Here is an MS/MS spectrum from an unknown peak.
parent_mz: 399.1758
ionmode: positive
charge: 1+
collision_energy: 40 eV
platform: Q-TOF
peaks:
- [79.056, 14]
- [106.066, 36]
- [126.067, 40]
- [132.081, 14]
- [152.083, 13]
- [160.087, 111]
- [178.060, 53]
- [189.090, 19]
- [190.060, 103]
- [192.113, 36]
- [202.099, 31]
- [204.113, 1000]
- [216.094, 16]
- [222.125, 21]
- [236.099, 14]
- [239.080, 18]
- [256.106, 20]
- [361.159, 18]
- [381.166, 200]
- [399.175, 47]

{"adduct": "[M+H]+", "formula": "C17H21F3N6O2", "smiles": "C1C(c2nnc3n2CCOC3)CC(O)C1CNc1nnc(C)cc1C(F)(F)F"}
